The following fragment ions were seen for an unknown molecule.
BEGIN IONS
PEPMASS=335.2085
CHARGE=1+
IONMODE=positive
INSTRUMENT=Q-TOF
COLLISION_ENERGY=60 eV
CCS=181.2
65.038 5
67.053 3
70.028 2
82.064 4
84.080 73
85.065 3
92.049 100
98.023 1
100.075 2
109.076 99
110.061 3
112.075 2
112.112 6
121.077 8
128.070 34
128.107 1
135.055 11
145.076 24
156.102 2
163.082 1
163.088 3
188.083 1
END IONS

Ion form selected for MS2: [M+H]+
Elemental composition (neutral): C17H26N4O3
Best-matching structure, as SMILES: CCOC1CCCN(C(=O)NCCC(=O)Nc2ccc(C)cn2)C1
